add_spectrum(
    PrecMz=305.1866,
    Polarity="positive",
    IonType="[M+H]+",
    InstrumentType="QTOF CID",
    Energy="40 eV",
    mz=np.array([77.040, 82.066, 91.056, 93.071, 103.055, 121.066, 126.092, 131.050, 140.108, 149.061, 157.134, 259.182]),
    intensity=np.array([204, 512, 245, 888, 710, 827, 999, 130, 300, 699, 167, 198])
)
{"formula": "C17H24N2O3", "smiles": "CNC(=O)CC1CCN(C(C(=O)O)c2ccccc2C)CC1", "name": "2-{4-[(methylcarbamoyl)methyl]piperidin-1-yl}-2-(2-methylphenyl)acetic acid"}
